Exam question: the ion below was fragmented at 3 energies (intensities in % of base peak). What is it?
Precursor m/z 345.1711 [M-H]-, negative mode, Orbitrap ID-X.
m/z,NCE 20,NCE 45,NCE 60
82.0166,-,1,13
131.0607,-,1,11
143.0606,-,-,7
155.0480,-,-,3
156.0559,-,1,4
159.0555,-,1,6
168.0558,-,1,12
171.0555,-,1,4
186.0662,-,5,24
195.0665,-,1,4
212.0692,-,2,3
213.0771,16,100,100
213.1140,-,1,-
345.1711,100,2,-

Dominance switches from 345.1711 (C21H21N4O-) to 213.0771 (C11H9N4O-) across the collision energy range.
{"formula": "C21H22N4O", "smiles": "CC(CCc1ccccc1)N1CC(O)=C(c2nc3ccccc3[nH]2)C1=N"}
